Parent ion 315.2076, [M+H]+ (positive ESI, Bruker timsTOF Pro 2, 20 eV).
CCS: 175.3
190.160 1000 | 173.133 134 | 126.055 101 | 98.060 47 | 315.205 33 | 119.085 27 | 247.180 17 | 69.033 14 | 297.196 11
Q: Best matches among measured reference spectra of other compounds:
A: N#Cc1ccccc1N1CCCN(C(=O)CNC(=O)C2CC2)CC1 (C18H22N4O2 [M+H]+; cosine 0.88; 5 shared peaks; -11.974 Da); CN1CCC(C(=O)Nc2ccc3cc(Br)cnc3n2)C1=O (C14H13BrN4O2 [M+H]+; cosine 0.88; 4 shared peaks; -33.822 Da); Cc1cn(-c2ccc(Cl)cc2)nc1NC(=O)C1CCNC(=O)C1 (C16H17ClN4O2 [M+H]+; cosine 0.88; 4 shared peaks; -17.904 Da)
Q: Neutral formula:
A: C19H26N2O2
Q: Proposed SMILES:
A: Cc1cccc(C2CCCCN2C(=O)CNC(=O)C2CC2)c1C
